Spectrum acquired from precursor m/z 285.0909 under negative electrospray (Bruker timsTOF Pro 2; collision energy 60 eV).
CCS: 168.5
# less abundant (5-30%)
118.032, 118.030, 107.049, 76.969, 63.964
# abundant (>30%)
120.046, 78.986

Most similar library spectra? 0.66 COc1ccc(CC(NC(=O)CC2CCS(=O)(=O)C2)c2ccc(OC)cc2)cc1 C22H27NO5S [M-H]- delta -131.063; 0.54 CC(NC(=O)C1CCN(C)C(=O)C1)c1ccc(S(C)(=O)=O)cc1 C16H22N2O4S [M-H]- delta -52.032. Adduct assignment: [M-H]-. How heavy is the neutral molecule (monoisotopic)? 286.0987. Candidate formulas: C12H18N2O4S (-1.9 ppm), C20H14O2 (-4.2 ppm), C8H11F5N6 (+5.7 ppm), C9H19FN2O5S (-5.9 ppm), C11H23ClO4S (-8.3 ppm); 41 CHNOPSFCl formulas within 10 ppm. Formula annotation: C12H18N2O4S. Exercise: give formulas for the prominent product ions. 120.046 C7H6NO-; 118.030 C7H4NO-; 107.049 C7H7O-; 78.986 CH3O2S-; 76.969 CHO2S-; 63.964 O2S-. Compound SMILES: COc1ccc(CNC(=O)CN(C)S(C)(=O)=O)cc1.
